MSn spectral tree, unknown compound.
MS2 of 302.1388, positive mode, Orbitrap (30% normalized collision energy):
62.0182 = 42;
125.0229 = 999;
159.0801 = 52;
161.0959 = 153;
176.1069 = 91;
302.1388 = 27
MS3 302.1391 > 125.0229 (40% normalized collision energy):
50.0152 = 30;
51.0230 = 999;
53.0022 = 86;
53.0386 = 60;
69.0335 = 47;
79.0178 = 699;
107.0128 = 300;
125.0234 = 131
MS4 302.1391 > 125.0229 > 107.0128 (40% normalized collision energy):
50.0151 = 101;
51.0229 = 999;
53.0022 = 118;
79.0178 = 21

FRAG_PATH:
C17H20NO4+ -(C11H15NO)-> C6H5O3+ -(H2O)-> C6H3O2+
What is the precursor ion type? [M+H]+
Top-ranked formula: C17H19NO4
Candidate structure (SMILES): COc1cccc(C2CCCN2Cc2cc(C(=O)O)co2)c1
